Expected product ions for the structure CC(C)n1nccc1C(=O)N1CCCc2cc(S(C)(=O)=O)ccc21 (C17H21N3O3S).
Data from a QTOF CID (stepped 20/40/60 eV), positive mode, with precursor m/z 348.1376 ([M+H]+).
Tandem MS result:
mass 95.0249, intensity 100, label C4H3N2O+
mass 132.0812, intensity 2, label C9H10N+
mass 160.0765, intensity 3, label C10H10NO+
mass 226.0982, intensity 3, label C13H12N3O+
mass 227.1060, intensity 60
mass 306.0914, intensity 38, label C14H16N3O3S+
mass 348.1386, intensity 23, label C17H22N3O3S+
Ion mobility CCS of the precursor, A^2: 184.9
